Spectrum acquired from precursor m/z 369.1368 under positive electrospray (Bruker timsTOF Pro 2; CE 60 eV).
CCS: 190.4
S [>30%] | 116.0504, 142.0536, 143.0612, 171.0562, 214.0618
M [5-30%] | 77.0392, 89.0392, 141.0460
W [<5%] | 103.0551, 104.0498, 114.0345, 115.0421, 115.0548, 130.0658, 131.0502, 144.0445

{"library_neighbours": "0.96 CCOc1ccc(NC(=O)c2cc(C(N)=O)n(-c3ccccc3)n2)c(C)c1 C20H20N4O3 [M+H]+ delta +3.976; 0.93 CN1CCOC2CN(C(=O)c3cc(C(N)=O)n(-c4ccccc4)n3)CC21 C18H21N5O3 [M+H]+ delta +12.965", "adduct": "[M+H]+", "formula": "C19H17FN4O3", "groups": "amide, benzene ring, pyrazole, aryl fluoride", "smiles": "c1ccccc1-n1nc(C(=O)Nc2ccc(F)cc2OCC)cc1C(N)=O"}
